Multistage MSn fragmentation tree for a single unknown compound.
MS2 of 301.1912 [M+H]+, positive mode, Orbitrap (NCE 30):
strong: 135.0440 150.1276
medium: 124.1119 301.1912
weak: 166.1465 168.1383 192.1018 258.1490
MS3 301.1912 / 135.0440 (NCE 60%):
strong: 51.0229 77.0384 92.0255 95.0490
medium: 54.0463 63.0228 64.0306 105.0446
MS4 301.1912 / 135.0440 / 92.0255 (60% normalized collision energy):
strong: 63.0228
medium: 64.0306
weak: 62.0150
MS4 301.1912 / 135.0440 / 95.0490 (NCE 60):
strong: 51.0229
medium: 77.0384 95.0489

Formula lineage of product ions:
C18H25N2O2+, minus C10H18N2 gives C8H7O2+, minus C2H3O gives C6H4O+
C18H25N2O2+, minus C10H18N2 gives C8H7O2+, minus C2O gives C6H7O+
Question: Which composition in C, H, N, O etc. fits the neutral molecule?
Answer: C18H24N2O2
Question: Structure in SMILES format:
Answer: N1(C(=O)c2ccccc2OC)CC(N2CC3CCCC3C2)C1
